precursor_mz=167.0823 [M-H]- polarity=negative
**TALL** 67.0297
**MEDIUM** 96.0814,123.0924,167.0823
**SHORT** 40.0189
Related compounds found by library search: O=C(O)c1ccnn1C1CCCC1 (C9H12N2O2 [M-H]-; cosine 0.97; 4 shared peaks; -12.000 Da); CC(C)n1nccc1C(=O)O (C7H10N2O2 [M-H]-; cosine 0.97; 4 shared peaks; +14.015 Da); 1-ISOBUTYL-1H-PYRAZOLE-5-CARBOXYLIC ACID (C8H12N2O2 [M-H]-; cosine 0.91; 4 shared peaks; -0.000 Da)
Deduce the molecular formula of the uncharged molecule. C8H12N2O2
Top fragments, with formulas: 123.0924 C7H11N2-; 67.0297 C3H3N2-
Total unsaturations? 4
Structure, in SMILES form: CCC(C)n1nccc1C(=O)O
Instrument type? Orbitrap ID-X, MSn scans merged into one pseudo-MS2
CE: stepped or merged NCE 15/20/40/60
